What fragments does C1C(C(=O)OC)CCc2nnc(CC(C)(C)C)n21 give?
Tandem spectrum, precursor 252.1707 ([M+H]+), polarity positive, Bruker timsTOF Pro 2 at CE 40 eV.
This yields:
 mass/charge       I(rel)   annotation
--------------------------------------
      95.061            8
     122.072            5      C6H8N3+
     136.087          100     C7H10N3+
     164.082           26    C8H10N3O+
     178.134            5    C10H16N3+
     192.150           13    C11H18N3+
     195.101           17   C9H13N3O2+
     196.109           61   C9H14N3O2+
     220.145            6   C12H18N3O+
     252.172           60  C13H22N3O2+
